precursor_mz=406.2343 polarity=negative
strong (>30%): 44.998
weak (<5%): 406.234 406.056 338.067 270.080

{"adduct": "[M+HCOO]-", "neutral_mass": "361.2365", "candidate_formulas": "C10H29F2N9O3 (-0.1 ppm), C20H31N3O3 (-1.2 ppm), C13H28FN9O2 (+3.0 ppm), C13H31N9OS (-3.1 ppm), C17H32FN3O4 (-4.4 ppm); 10 CHNOPSFCl formulas within 5 ppm", "formula": "C20H31N3O3", "smiles": "COc1cccc(CCCNC(=O)N2CCN(C(=O)C(C)(C)C)CC2)c1", "instrument": "Orbitrap ID-X", "collision_energy": "NCE 15"}
